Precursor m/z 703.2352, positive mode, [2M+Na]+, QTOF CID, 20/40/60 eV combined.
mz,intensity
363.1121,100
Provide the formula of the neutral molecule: C19H17FN2O3
